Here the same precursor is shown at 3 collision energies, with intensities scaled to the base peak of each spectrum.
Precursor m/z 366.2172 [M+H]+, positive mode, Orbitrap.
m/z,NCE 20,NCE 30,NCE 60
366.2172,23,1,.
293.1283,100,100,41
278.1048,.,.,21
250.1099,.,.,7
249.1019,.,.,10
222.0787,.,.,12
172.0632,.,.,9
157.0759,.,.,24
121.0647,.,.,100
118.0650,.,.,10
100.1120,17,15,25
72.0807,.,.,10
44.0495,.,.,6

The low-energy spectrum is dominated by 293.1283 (C18H17N2O2+), the high-energy spectrum by 121.0647 (C8H9O+).
1. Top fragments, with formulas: 293.1283 C18H17N2O2+, 278.1048 C17H14N2O2+, 249.1019 C16H13N2O+, 222.0787 C14H10N2O+, 157.0759 C10H9N2+, 121.0647 C8H9O+, 100.1120 C6H14N+, 72.0807 C4H10N+
2. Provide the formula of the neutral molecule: C22H27N3O2
3. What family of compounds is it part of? Benzodiazines
4. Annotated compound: Caroverine
5. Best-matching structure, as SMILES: CCN(CC)CCn1c(=O)c(Cc2ccc(OC)cc2)nc2ccccc21
